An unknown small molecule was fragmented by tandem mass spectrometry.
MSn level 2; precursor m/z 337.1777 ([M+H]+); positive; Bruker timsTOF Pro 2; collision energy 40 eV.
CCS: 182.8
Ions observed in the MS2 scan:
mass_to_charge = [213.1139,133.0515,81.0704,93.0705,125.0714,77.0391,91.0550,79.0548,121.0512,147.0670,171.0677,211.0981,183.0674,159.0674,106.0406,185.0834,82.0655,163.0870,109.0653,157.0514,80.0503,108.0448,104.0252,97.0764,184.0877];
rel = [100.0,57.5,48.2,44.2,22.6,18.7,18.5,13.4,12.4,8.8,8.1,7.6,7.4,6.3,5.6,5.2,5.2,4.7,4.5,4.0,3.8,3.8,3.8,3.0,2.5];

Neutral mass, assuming [M+H]+: 337.1777 - 1.0073 = 336.1704 Da.
Formula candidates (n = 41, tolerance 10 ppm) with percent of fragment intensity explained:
C18H20N6O +1.7 ppm, 100%
C15H21FN6O2 -1.7 ppm, 98%
C16H25N4O2P -3.2 ppm, 98%
C17H24N2O5 +5.7 ppm, 98%
C18H25FN2OS +9.7 ppm, 100%
Tie-break: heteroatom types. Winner C18H20N6O (+1.7 ppm, RDBE 12); runner-up C18H25FN2OS needs more element kinds.
Product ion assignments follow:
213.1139 C12H13N4+, loss of C6H8N2O
133.0515 C6H5N4+, loss of C12H16N2O
125.0714 C6H9N2O+, loss of C12H12N4
93.0705 C7H9+, loss of C11H12N6O
91.0550 C7H7+, loss of C11H14N6O
81.0704 C6H9+, loss of C12H12N6O
79.0548 C6H7+, loss of C12H14N6O
Substructure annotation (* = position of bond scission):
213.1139 *C12CCCC1CN(c1cnc(C#N)cn1)C2
125.0714 *c1nc(CC2CC2)no1
Formula C18H20N6O - structure N#Cc1cnc(N2CC3CCCC3(c3nc(CC4CC4)no3)C2)cn1.
